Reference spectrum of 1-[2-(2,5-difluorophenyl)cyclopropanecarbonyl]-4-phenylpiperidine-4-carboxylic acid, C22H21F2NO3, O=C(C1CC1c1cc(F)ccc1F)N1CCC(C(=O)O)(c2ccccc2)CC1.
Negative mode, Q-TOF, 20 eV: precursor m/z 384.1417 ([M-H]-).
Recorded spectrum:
mz 172.0764 intens 0.04 / mz 179.0313 intens 0.34 / mz 200.1078 intens 0.23 / mz 292.1137 intens 0.12 / mz 292.1513 intens 0.03 /
mz 320.1451 intens 1.00 / mz 340.1516 intens 0.85
Ion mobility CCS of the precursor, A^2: 210.7
